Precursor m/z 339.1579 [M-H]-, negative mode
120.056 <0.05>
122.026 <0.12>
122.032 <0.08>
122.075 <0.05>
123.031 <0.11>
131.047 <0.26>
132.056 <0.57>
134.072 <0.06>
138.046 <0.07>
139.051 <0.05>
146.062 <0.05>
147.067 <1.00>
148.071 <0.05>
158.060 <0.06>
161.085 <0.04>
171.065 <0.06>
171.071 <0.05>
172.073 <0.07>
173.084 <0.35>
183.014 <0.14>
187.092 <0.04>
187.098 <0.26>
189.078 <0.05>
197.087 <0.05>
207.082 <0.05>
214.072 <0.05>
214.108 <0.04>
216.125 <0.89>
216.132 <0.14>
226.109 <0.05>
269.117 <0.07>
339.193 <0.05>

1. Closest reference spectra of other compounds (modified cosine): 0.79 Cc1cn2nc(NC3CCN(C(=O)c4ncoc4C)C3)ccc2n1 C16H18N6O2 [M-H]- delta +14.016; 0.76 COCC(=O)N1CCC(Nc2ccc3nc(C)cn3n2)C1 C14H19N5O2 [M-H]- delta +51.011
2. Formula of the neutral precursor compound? C17H20N6O2
3. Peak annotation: 147.067 C7H7N4-; 132.056 C7H6N3-; 131.047 C7H5N3-
4. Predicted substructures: amide, pyrrolidine, imidazole
5. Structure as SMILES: Cc1cn2nc(NC3CCN(C(=O)c4nc(C)oc4C)C3)ccc2n1
6. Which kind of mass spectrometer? Bruker timsTOF Pro 2
7. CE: 40 eV
8. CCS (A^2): 200.2
